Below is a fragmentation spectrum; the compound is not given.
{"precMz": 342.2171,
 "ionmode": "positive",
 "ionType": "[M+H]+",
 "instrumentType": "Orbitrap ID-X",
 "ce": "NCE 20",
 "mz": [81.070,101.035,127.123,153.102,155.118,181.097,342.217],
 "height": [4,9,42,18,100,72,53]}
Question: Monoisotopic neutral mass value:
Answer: 341.2103
Question: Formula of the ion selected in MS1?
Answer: C20H28N3O2+
Question: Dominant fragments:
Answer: 181.097 C9H13N2O2+; 155.118 C8H15N2O+; 127.123 C7H15N2+
Question: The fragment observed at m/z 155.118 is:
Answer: C8H15N2O+
Question: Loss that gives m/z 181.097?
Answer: C11H15N
Question: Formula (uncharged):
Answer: C20H27N3O2
Question: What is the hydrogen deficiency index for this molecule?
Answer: 9
Question: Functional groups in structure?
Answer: lactam; urea; benzene ring; piperazine
Question: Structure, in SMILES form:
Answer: CC1(CNC(=O)N2CC(=O)NC3CCCCC32)Cc2ccccc2C1
